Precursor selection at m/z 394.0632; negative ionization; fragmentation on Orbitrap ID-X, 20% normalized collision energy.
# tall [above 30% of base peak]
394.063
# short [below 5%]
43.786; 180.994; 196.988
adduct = [M-H]-
formula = C17H18ClN3O4S
precursor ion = C17H17ClN3O4S-
smiles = S(=O)(=O)(c1cc2c(cc1Cl)NC(=O)CO2)N(Cc1ccccn1)C(C)C
